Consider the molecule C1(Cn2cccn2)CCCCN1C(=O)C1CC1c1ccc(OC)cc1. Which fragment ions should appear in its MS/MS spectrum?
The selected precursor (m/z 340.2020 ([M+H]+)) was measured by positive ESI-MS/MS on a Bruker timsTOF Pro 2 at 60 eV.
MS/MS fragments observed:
++ 5-30% | 256.1340 [C16H18NO2+] / 228.1393 [C15H18NO+] / 157.0661 [C11H9O+] / 144.0575 [C8H6N3+] / 128.0631 [C10H8+] / 127.0551 [C10H7+] / 121.0658 [C8H9O+] / 119.0866 [C9H11+] / 117.0707 [C9H9+] / 114.0473 [C9H6+] / 107.0504 [C7H7O+] / 104.0631 [C8H8+] / 98.0975 [C6H12N+]
+++ above 30% of base peak | 160.0528 [C8H6N3O+] / 147.0815 [C10H11O+] / 142.0424 [C8H4N3+] / 132.0579 [C7H6N3+] / 131.0503 [C9H7O+] / 115.0552 [C9H7+] / 91.0554 [C7H7+]
Ion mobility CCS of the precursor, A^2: 188.3
